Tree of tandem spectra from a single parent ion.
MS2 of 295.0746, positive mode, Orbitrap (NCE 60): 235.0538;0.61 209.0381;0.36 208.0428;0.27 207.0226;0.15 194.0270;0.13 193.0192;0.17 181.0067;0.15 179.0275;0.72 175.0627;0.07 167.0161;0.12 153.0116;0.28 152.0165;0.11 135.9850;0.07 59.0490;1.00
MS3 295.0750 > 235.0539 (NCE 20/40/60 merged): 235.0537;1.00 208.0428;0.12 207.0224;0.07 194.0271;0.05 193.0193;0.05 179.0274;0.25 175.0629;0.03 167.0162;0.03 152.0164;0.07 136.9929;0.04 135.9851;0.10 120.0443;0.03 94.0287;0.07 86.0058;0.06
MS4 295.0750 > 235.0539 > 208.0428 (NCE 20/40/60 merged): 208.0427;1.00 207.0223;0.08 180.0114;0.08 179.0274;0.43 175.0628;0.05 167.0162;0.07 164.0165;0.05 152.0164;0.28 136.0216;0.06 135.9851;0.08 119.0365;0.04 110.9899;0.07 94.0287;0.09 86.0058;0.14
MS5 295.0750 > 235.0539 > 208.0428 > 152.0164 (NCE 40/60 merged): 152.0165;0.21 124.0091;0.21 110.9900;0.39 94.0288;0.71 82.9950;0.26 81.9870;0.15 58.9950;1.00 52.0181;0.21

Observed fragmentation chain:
C13H15N2O4S+ -(C2H4O2)-> C11H11N2O2S+ -(CHN)-> C10H10NO2S+ -(C3H4O)-> C7H6NOS+
1. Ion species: [M+H]+
2. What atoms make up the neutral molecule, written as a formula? C13H14N2O4S
3. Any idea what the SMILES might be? C1COc2cc3nc(NC(=O)C(C)OC)sc3cc2O1
